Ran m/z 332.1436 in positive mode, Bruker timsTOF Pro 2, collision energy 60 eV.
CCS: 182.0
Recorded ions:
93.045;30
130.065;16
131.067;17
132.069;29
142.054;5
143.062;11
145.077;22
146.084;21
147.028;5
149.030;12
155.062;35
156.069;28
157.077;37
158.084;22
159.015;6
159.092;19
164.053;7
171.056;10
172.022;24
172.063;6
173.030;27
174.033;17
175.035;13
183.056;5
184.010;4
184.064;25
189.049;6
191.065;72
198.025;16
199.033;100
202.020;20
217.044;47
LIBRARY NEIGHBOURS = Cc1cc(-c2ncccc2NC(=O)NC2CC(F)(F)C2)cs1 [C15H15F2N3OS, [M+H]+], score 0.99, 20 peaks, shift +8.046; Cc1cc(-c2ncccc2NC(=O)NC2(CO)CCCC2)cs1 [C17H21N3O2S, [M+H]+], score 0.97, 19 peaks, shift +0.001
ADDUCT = [M+H]+
FORMULA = C17H21N3O2S
FRAGMENTS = 217.044 C11H9N2OS+; 202.020 C10H6N2OS+; 199.033 C11H7N2S+; 191.065 C10H11N2S+; 184.064 C11H8N2O+; 173.030 C10H7NS+; 172.022 C10H6NS+; 93.045 C5H5N2+
SMILES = c1cc(C)sc1-c1ncccc1NC(=O)NC1CCCOCC1
